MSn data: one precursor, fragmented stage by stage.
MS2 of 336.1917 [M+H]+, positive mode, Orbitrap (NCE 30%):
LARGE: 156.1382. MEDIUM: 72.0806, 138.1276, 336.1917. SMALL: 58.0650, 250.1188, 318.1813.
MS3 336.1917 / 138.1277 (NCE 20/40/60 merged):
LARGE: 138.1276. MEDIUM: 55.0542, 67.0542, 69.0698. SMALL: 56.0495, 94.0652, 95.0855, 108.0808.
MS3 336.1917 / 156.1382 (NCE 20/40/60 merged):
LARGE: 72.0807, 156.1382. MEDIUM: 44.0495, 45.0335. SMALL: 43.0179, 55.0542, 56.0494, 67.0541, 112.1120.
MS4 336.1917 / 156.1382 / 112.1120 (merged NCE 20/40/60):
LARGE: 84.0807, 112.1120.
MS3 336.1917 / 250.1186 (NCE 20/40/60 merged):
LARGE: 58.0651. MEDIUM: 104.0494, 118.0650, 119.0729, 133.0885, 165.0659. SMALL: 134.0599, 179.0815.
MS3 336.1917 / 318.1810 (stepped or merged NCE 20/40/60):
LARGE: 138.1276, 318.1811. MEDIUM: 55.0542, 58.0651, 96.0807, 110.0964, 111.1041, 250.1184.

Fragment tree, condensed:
C17H26N3O4+, minus C8H10N2O4 gives C9H16N+
C17H26N3O4+, minus C8H8N2O3 gives C9H18NO+, minus C2H4O gives C7H14N+
C17H26N3O4+, minus C5H10O gives C12H16N3O3+
C17H26N3O4+, minus H2O gives C17H24N3O3+
formula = C17H25N3O4
smiles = Cc1c(NC(=O)C(C)N2CCCC(C(C)O)C2)cccc1[N+](=O)[O-]
